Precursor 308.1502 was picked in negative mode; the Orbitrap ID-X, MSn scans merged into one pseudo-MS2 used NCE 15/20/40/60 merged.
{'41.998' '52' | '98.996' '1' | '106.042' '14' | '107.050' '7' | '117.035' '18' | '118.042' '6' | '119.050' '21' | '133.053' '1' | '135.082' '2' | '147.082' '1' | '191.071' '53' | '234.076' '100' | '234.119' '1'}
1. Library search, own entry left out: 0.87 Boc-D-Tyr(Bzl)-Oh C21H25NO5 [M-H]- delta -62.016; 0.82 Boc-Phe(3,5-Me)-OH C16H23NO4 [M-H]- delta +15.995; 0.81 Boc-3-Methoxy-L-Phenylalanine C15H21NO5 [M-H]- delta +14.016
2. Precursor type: [M-H]-
3. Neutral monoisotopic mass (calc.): 309.1576
4. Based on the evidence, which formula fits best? C16H23NO5
5. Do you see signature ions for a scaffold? 41.998 = cyanate
6. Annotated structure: CCOc1ccc(CC(NC(=O)OC(C)(C)C)C(=O)O)cc1
